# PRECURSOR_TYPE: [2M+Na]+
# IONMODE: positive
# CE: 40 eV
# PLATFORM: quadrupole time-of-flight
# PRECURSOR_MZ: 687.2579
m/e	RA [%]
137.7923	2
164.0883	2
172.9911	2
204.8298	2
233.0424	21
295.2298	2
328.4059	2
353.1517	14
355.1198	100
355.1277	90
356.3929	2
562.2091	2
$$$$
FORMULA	C18H18F2N2O2
SMILES	c1cc(F)cc(F)c1Oc1ccc(C(=O)N2CCC(N)CC2)cc1
